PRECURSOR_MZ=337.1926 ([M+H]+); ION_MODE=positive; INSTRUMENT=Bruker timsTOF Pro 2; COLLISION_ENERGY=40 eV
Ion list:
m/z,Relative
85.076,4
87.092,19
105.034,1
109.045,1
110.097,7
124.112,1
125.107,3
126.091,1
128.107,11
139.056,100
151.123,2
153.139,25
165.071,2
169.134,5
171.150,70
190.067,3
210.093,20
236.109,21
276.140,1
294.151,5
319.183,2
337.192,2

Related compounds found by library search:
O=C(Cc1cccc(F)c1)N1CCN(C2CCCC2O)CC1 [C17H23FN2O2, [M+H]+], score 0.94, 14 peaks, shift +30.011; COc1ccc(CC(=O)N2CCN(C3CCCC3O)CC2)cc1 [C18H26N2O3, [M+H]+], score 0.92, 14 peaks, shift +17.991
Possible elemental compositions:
C11H25FN8OS (-0.8 ppm), C18H25FN2O3 (+1.2 ppm), C21H24N2O2 (+4.6 ppm), C13H25F5N2O2 (+5.1 ppm), C16H25ClN6 (+7.1 ppm); 30 CHNOPSFCl formulas within 10 ppm
What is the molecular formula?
C18H25FN2O3
Fragment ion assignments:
236.109 C13H15FNO2+; 210.093 C11H13FNO2+; 171.150 C9H19N2O+; 153.139 C9H17N2+; 139.056 C8H8FO+
Substructure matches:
amide; alcohol; methoxy; tertiary amine; benzene ring; piperazine; aryl fluoride
Annotated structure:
COc1ccc(CC(=O)N2CCN(C3CCCC3O)CC2)cc1F
